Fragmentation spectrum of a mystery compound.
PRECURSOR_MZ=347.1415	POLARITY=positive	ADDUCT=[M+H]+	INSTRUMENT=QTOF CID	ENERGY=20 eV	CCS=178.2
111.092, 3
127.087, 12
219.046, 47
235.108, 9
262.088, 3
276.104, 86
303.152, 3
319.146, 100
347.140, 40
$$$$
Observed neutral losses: CO (carbon monoxide) to 319.146
Chemical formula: C18H19FN2O4
What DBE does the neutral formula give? 10
Tentative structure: CC1C(=O)NCCCN1C(=O)c1ccc(COc2ccc(F)cc2)o1
